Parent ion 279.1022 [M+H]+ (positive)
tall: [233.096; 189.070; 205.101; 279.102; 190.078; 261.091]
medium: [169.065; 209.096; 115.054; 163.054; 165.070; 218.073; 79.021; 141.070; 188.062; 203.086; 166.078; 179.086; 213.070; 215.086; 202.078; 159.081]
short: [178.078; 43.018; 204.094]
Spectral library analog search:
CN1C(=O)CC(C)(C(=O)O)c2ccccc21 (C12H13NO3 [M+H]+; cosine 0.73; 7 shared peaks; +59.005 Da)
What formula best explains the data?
C18H14O3
Which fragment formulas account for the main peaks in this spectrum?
233.096 C17H13O+; 205.101 C16H13+; 189.070 C15H9+
MS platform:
Orbitrap ID-X, MSn scans merged into one pseudo-MS2
Which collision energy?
NCE 20/30/40/60 merged
